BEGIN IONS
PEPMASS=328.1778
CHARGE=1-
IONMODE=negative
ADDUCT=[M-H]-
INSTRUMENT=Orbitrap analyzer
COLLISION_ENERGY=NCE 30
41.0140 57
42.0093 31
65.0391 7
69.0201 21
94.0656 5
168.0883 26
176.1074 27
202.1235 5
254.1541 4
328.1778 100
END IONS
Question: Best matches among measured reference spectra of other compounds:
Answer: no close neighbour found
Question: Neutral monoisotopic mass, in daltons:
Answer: 329.1852
Question: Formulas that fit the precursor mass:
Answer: C17H23N5O2 (-0.3 ppm), C17H31NOS2 (+1.1 ppm), C9H25ClFN9O (-1.2 ppm); 13 CHNOPSFCl formulas within 5 ppm
Question: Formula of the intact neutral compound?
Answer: C17H23N5O2
Question: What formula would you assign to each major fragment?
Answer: 176.1074 C11H14NO-; 168.0883 C6H10N5O-; 94.0656 C6H8N-; 69.0201 CHN4-; 65.0391 C5H5-
Question: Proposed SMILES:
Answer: CCC(CC(=O)N1CCC(O)(c2nn[nH]n2)CC1)c1ccccc1
